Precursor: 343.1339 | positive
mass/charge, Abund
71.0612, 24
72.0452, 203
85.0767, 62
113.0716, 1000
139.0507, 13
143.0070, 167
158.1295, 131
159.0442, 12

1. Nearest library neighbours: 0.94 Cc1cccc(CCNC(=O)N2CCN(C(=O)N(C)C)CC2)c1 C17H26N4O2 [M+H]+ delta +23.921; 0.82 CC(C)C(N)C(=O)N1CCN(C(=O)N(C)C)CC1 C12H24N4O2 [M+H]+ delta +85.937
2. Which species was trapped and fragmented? [M+H]+
3. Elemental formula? C15H20ClFN4O2
4. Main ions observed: 158.1295 C7H16N3O+; 143.0070 C7H5ClF+; 113.0716 C5H9N2O+; 85.0767 C4H9N2+; 72.0452 C3H6NO+
5. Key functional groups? urea; benzene ring; piperazine; aryl fluoride; aryl chloride
6. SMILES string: CN(C)C(=O)N1CCN(C(=O)NCc2ccc(Cl)cc2F)CC1
7. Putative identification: N4-[(4-chloro-2-fluorophenyl)methyl]-N1,N1-dimethylpiperazine-1,4-dicarboxamide
8. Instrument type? Bruker timsTOF Pro 2
9. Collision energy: 40 eV
10. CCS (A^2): 168.9
